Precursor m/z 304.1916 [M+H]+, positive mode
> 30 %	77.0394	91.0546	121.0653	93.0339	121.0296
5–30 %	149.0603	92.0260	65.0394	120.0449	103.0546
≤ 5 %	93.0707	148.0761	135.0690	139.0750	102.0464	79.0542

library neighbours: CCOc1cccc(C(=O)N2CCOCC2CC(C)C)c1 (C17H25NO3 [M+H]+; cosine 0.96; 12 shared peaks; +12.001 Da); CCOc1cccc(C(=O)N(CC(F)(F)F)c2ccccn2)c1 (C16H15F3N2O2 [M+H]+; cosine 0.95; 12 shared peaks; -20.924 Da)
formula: C18H25NO3
fragments: 149.0603 C9H9O2+, 121.0653 C8H9O+, 121.0296 C7H5O2+, 93.0339 C6H5O+, 92.0260 C6H4O+, 91.0546 C7H7+, 77.0394 C6H5+, 65.0394 C5H5+
smiles: CCOc1cccc(C(=O)N2CCOCC2CC2CCC2)c1
instrument: Bruker timsTOF Pro 2
collision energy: 60 eV
ccs: 176.2
